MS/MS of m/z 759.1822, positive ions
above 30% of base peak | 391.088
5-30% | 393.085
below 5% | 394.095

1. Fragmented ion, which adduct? [2M+Na]+
2. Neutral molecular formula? C15H20N4O3S2
3. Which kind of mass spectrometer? Bruker timsTOF Pro 2
4. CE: 60 eV
5. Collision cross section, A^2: 247.8
